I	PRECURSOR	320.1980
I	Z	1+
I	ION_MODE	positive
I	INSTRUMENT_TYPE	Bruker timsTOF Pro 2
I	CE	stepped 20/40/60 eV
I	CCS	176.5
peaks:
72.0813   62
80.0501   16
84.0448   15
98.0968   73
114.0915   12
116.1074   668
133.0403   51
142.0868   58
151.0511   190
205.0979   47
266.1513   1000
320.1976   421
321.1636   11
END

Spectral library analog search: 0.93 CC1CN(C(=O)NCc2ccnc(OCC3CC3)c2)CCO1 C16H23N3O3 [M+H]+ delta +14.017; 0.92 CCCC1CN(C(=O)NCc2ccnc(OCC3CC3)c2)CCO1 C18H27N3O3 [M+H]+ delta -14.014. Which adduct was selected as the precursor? [M+H]+. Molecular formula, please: C17H25N3O3. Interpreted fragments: 266.1513 C13H20N3O3+, 205.0979 C11H13N2O2+, 151.0511 C7H7N2O2+, 142.0868 C7H12NO2+, 133.0403 C7H5N2O+, 116.1074 C6H14NO+, 98.0968 C6H12N+, 72.0813 C4H10N+. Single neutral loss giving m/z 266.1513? C4H6. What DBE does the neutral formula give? 7. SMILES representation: C1COC(C)CN(C(=O)NCc2ccnc(OCC3CC3)c2)C1.
